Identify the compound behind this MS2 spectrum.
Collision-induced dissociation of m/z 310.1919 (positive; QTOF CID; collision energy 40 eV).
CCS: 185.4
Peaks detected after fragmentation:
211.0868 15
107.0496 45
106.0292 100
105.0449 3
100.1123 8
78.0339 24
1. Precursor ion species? [M+H]+
2. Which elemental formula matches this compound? C19H23N3O
3. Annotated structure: CC1CCCCN1Cc1ccc(NC(=O)c2ccncc2)cc1
